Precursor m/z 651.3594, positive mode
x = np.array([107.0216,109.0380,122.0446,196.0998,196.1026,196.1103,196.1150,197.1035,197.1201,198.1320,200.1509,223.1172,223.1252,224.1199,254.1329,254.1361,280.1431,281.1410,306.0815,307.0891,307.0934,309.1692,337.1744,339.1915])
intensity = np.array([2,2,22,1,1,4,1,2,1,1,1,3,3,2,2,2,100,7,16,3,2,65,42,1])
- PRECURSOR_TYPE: [2M+Na]+
- Monoisotopic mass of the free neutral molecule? 314.1855
- Anyone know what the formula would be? C16H22N6O
- Which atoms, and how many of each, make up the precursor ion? C32H44N12NaO2+
- Total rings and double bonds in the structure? 9
- Annotated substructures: urea; benzene ring; pyrrolidine
- Proposed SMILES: c1(CNC(=O)N2CCCC2c2c(C)cccc2C)nnn(C)n1
- Proper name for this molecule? 2-(2,6-dimethylphenyl)-N-[(2-methyl-2H-1,2,3,4-tetrazol-5-yl)methyl]pyrrolidine-1-carboxamide
- Instrument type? Bruker timsTOF Pro 2
- CE: 60 eV
- Collision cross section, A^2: 253.8
